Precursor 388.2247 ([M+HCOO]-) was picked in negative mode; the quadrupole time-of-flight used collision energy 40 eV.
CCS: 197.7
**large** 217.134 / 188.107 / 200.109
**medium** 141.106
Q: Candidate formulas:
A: C20H29N3O2 (+1.5 ppm), C17H33ClF3N (+3.3 ppm), C10H30FN9OS (-3.8 ppm), C16H25N9 (+9.3 ppm), C17H30F5N (-9.7 ppm); 21 CHNOPSFCl formulas within 10 ppm
Q: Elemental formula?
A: C20H29N3O2
Q: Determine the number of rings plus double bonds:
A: 8
Q: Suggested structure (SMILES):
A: O=C(CCNC(=O)NC1CCCCC1)NCC1(c2ccccc2)CC1
